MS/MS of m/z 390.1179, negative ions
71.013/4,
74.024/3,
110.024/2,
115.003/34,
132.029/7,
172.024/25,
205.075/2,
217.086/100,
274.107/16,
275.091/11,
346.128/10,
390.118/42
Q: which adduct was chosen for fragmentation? [M-H]-. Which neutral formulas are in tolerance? C18H16F3N5O2 (-1.1 ppm), C11H25N3O10S (-2.3 ppm), C14H25Cl2F2N3O3 (+2.7 ppm), C12H22Cl2F3N7 (-3.6 ppm), C19H21NO8 (-3.9 ppm); 64 CHNOPSFCl formulas within 5 ppm. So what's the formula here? C19H21NO8. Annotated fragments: 217.086 C13H13O3-, 172.024 C6H6NO5-, 115.003 C4H3O4-. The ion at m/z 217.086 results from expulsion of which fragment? C6H7NO5. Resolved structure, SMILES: CCCc1cc(=O)oc2c(C)c(OCC(=O)NC(CC(=O)O)C(=O)O)ccc12. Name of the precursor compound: EiM07-16913. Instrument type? Orbitrap ID-X. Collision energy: NCE 20.
